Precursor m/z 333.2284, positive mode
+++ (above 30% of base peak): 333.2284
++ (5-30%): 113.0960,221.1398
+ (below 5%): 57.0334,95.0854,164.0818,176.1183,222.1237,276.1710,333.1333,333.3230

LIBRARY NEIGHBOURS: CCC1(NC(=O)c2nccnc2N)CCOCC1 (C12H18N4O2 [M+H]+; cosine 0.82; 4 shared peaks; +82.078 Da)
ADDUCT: [M+H]+
CANDIDATE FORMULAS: C18H28N4O2 (-0.3 ppm), C15H29FN4O3 (-3.7 ppm), C11H25FN10O (+4.3 ppm); 8 CHNOPSFCl formulas within 5 ppm
FORMULA: C18H28N4O2
SMILES: CN1CCN(c2cccc(C(=O)NCC3(C)CCCCO3)n2)CC1
INSTRUMENT: Orbitrap ID-X
COLLISION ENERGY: 20% (normalized)
